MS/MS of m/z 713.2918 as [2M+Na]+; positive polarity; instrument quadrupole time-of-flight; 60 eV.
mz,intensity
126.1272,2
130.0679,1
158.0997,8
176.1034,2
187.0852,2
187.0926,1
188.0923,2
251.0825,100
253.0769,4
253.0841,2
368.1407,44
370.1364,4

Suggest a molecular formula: C18H23N3O2S. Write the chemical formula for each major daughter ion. 158.0997 C8H16NS+. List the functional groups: amide, thioether, benzene ring, piperidine. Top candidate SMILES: Cc1ccccc1-c1nnc(SC(C)C(=O)N2CCC(C)CC2)o1.
